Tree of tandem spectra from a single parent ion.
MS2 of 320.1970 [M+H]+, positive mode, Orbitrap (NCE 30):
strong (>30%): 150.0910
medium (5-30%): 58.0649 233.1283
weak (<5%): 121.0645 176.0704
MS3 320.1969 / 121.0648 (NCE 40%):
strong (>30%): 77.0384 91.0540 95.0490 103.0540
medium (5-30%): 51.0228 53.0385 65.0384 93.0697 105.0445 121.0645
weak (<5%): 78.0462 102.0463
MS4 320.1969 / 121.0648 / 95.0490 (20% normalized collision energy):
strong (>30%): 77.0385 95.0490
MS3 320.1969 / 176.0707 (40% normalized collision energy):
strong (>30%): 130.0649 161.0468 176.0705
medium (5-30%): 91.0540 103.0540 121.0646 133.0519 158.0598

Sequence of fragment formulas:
C17H26N3O3+, minus C9H17N3O2 gives C8H9O+, minus C2H2 gives C6H7O+
C17H26N3O3+, minus C7H16N2O gives C10H10NO2+
Question: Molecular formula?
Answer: C17H25N3O3
Question: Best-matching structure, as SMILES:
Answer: COc1ccccc1C(CNC(=O)NC1CC1)N1CCOCC1
